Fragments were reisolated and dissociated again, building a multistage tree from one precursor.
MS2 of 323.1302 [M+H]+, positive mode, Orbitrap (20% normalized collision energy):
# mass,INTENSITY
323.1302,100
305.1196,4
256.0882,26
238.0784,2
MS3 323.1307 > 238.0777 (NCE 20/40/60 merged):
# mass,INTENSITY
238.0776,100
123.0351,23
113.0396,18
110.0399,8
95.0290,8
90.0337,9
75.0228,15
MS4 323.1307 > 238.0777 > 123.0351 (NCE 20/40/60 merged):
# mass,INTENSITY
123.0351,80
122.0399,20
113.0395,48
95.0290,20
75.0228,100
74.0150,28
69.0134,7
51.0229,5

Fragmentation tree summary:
C18H16FN4O+ -(C4H7NO)-> C14H9FN3+
{"formula": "C18H15FN4O", "smiles": "O=C(NC1CC1)c1nc(Nc2ccc(F)cc2)c2ccccc2n1"}
